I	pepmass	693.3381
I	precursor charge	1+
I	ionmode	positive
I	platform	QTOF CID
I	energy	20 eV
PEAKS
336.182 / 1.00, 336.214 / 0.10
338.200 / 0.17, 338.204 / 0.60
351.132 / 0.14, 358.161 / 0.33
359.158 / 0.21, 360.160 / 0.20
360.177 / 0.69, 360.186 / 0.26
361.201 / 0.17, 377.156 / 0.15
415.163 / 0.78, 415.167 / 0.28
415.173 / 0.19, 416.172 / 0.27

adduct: [2M+Na]+
formula: C19H21N5O
